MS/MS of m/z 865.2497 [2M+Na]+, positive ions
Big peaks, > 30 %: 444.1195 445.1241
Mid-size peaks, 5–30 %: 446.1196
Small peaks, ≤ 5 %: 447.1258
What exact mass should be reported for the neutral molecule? 421.1308. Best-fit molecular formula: C19H23N3O6S. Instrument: Bruker timsTOF Pro 2. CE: 20 eV. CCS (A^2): 272.0.
